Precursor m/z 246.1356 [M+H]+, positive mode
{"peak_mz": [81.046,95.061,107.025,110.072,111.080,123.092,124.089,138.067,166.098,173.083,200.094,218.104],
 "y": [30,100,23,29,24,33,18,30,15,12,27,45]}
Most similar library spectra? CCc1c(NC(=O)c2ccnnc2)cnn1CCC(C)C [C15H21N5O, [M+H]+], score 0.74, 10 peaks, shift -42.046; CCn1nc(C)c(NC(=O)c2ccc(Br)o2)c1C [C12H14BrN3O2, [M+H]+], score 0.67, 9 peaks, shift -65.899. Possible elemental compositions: C9H16FN5O2 (-2.0 ppm), C12H15N5O (+2.7 ppm), C10H20N3O2P (-4.0 ppm), C12H23NS2 (+4.6 ppm); 8 CHNOPSFCl formulas within 10 ppm. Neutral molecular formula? C12H15N5O. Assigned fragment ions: 218.104 C10H12N5O+; 123.092 C7H11N2+; 95.061 C5H7N2+. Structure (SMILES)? CCn1nc(C)c(NC(=O)c2ccnnc2)c1C. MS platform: Bruker timsTOF Pro 2. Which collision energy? 40 eV. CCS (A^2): 163.8.
